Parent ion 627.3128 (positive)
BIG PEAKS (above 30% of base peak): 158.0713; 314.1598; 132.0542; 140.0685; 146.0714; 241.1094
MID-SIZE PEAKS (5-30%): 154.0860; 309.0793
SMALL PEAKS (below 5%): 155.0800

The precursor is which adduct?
[2M+H]+
Formula:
C16H19N5O2
Which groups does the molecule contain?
amide; lactam; nitrile; pyridine
Molecule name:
1-[1-(3-cyanopyridin-4-yl)azetidin-3-yl]-N,N-dimethyl-5-oxopyrrolidine-3-carboxamide
Give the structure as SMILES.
C1C(N2CC(C(=O)N(C)C)CC2=O)CN1c1ccncc1C#N
Instrument:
Bruker timsTOF Pro 2
Which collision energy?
60 eV
CCS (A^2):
254.8
